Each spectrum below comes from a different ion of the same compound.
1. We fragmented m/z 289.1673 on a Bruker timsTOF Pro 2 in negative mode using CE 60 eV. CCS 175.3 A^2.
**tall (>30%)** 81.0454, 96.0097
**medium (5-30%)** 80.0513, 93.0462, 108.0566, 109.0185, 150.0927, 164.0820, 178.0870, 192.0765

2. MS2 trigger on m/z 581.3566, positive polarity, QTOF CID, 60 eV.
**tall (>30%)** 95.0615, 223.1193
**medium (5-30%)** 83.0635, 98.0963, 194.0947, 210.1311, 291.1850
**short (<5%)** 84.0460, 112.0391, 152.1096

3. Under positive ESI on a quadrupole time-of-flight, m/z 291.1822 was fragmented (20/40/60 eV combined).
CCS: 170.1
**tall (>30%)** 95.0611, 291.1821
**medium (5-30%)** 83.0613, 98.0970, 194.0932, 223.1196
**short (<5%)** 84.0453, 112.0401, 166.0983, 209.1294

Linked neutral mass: 290.1746 from 289.1673 as [M-H]-, 290.1747 from 581.3566 as [2M+H]+, 290.1749 from 291.1822 as [M+H]+
FORMULA	C15H22N4O2
FRAGMENTS	from the [M-H]- precursor, 178.0870 C10H12NO2-; 164.0820 C8H10N3O-; 150.0927 C9H12NO-; 96.0097 C4H2NO2-; 81.0454 C4H5N2-
SMILES	Cn1nccc1CNC(=O)C1CC(=O)N(C2CCCC2)C1
NAME	1-cyclopentyl-N-[(1-methyl-1H-pyrazol-5-yl)methyl]-5-oxopyrrolidine-3-carboxamide
